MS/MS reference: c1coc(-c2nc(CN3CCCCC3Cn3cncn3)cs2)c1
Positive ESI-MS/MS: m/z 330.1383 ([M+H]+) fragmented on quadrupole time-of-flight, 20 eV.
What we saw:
{"mass": [98.0972, 164.0172, 261.1064, 263.1032, 330.1389], "y": [45, 116, 999, 64, 443], "ion": ["C6H12N+", "C8H6NOS+", "C14H17N2OS+", "", "C16H20N5OS+"]}
CCS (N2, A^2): 174.8
